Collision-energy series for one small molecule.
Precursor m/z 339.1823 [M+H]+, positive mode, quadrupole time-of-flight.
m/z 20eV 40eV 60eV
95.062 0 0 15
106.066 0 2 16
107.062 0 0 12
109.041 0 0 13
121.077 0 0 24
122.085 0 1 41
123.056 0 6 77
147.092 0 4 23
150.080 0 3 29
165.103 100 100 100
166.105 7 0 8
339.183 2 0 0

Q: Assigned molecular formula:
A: C19H22N4O2
Q: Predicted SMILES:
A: Cn1cc(C(=O)NCc2ncc(-c3ccccc3)o2)c(C(C)(C)C)n1
